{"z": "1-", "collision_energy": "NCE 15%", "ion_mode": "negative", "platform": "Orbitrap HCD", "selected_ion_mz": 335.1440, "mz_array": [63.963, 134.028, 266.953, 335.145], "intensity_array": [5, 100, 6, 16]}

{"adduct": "[M-H]-", "neutral_mass": "336.1508", "candidate_formulas": "C15H18F2N6O (+0.8 ppm), C17H24N2O3S (+1.5 ppm), C15H26F2N2S2 (+2.2 ppm), C14H22F6O2 (-3.3 ppm), C11H25N6O2PS (+4.6 ppm); 25 CHNOPSFCl formulas within 5 ppm", "formula": "C17H24N2O3S", "rdbe": "7", "groups": "sulfone; urea; benzene ring", "smiles": "O=C(NC(c1ccccc1)C1CCCC1)N1CCS(=O)(=O)CC1"}
